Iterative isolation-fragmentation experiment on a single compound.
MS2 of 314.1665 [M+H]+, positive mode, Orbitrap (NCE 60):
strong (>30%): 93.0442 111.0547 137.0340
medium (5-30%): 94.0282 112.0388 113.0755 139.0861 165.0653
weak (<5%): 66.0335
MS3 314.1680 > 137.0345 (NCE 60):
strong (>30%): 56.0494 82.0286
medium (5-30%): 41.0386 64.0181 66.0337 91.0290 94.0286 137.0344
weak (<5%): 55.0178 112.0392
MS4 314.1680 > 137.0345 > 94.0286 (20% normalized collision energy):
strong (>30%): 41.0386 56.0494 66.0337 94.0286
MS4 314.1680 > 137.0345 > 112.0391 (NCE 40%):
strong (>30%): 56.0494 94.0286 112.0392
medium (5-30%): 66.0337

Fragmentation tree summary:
C15H22F2N3O2+ -(C9H17F2N)-> C6H5N2O2+ -(CHNO)-> C5H4NO+
Composition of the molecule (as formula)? C15H21F2N3O2. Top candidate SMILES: CCOc1cccc(NC(=O)NC2(C)CCC(F)(F)CC2)n1.
